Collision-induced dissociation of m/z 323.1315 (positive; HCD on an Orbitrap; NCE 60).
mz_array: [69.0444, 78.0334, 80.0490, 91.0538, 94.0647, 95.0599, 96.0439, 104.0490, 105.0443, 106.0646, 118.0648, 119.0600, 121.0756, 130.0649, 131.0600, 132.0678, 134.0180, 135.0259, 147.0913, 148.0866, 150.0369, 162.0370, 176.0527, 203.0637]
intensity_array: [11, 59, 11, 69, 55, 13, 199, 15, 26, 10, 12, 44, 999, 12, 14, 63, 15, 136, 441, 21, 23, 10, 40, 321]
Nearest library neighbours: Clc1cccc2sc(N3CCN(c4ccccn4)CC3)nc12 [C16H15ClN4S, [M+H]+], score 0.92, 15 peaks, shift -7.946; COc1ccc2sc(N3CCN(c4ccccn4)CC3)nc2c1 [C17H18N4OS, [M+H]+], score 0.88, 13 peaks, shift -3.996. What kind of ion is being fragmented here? [M+H]+. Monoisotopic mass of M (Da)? 322.1252. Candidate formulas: C10H14N10O3 (-2.5 ppm), C10H17ClF2N8 (+2.9 ppm), C18H18N4S (-3.1 ppm); 25 CHNOPSFCl formulas within 5 ppm. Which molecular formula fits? C18H18N4S. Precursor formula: C18H19N4S+. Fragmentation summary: 203.0637 C11H11N2S+; 147.0913 C9H11N2+; 132.0678 C8H8N2+; 121.0756 C7H9N2+; 78.0334 C5H4N+. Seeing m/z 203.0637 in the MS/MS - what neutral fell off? C7H8N2. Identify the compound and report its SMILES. c1(N2CCN(c3ccccn3)CC2)nc(-c2ccccc2)cs1.
